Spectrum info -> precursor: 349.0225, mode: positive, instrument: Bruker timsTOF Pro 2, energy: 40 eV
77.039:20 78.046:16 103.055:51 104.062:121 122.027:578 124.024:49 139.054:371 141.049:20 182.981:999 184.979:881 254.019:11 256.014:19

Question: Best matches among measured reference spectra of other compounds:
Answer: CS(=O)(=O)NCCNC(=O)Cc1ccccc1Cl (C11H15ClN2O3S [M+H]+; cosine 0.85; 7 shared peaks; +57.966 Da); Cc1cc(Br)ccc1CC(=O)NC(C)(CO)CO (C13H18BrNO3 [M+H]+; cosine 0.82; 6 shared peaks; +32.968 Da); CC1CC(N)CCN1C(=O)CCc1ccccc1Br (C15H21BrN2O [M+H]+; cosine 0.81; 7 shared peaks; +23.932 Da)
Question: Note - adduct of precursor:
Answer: [M+H]+
Question: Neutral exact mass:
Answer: 348.0143
Question: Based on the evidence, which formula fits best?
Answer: C12H17BrN2O3S
Question: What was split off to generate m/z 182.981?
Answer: C4H10N2O3S
Question: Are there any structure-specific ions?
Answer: 77.039 = phenyl
Question: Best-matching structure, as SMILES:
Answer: Cc1ccc(CC(=O)NCCNS(C)(=O)=O)cc1Br
Question: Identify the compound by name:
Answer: 2-(3-bromo-4-methylphenyl)-N-(2-methanesulfonamidoethyl)acetamide
